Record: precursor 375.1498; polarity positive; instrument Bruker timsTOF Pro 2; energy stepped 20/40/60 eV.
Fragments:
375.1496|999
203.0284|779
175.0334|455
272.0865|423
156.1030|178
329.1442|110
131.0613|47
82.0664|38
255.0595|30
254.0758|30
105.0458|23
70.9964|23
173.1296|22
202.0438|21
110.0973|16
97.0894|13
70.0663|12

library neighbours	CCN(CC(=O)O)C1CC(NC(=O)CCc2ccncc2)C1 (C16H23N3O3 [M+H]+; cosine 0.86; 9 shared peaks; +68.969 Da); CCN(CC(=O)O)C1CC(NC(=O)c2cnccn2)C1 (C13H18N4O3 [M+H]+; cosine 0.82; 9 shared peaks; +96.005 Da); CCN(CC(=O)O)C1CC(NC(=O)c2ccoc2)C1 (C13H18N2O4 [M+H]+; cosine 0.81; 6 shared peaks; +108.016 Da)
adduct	[M+H]+
formula	C18H22N4O3S
precursor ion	C18H23N4O3S+
rdbe	10
groups	carboxylic acid; amide; tertiary amine; pyridine; thiazole
smiles	CCN(CC(=O)O)C1CC(NC(=O)Cc2csc(-c3cccnc3)n2)C1
